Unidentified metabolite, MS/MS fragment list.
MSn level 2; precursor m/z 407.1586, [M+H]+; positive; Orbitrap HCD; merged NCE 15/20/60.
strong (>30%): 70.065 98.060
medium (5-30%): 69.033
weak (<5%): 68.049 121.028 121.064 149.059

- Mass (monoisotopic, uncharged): 406.1504
- Precursor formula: C21H22F3N2O3+
- Fragment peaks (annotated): 98.060 C5H8NO+; 70.065 C4H8N+; 69.033 C4H5O+
- formula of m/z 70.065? C4H8N+
- Neutral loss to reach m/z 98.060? C16H14F3NO2
- Identify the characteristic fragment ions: 70.065 = pyrrolinium (proline/pyrrolidine immonium)
- Empirical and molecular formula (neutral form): C21H21F3N2O3
- Hydrogen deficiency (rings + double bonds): 11
- Which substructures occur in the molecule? amide; lactam; benzene ring; trifluoromethyl
- Which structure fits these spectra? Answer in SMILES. c1(C(=O)N(CN2CCCC2=O)c2cccc(C(F)(F)F)c2)ccccc1OCC
